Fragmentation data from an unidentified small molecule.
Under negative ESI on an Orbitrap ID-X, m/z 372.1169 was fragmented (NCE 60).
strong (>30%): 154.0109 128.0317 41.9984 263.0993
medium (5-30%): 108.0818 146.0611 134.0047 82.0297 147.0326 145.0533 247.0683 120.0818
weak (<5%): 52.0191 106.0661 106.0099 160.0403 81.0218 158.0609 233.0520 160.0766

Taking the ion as [M-H]-, the neutral mass is 372.1169 + 1.0073 = 373.1242 Da.
At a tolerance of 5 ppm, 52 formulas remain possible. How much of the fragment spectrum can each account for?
C14H23N5O3S2 -0.1 ppm, 100%
C12H17F2N9OS -0.8 ppm, 99%
C19H17F2N3O3 +1.0 ppm, 100%
C16H18F3N3O4 -2.0 ppm, 99%
C14H18ClF2N7O +3.3 ppm, 100%
NOTE: C19H17F2N3O3 and C14H23N5O3S2 tie on coverage -> reporting C19H17F2N3O3 (+1.0 ppm, RDBE 12)
Annotated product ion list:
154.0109 C7H2F2NO-, loss of C12H14N2O2
146.0611 C9H8NO-, loss of C10H8F2N2O2
128.0317 C6H4F2N-, loss of C13H12N2O3
108.0818 C7H10N-, loss of C12H6F2N2O3
41.9984 CNO-, loss of C18H16F2N2O2; cyanate
Structural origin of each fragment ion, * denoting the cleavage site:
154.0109 *C(=O)Nc1ccc(F)c(F)c1
128.0317 *Nc1ccc(F)c(F)c1
108.0818 *c1c(C)c(*)n(C)c1C
Everything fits GLP-26, C19H17F2N3O3, SMILES C#CCNC(=O)C(=O)c1c(C)c(C(=O)Nc2ccc(F)c(F)c2)n(C)c1C.
